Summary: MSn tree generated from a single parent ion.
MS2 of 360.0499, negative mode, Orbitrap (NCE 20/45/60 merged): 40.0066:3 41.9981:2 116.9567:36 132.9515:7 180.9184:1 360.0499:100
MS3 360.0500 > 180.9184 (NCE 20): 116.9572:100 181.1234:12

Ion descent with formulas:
C15H19ClNO3S2- -(C11H17NO)-> C4H2ClO2S2-
Which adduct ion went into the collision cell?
[M-H]-
Molecular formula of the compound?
C15H20ClNO3S2
Please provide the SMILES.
O=C(NS(=O)(=O)c1sccc1Cl)C1CCC2CCCCC2C1
